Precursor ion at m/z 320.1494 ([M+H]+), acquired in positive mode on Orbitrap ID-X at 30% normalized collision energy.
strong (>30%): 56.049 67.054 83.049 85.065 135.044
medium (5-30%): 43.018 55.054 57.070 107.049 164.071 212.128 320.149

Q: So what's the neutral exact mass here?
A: 319.1420
Q: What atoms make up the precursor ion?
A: C17H22NO5+
Q: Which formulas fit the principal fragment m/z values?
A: 135.044 C8H7O2+, 107.049 C7H7O+, 85.065 C5H9O+, 83.049 C5H7O+, 67.054 C5H7+, 57.070 C4H9+, 56.049 C3H6N+, 43.018 C2H3O+
Q: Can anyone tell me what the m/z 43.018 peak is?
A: C2H3O+
Q: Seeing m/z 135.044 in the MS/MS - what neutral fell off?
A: C9H15NO3
Q: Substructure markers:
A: 57.070 = butyl cation
Q: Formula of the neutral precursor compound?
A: C17H21NO5
Q: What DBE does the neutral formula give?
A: 8
Q: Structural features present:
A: amide; benzene ring
Q: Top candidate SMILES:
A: O=C(C1COc2ccccc2O1)N1CC(OCC2CCOC2)C1
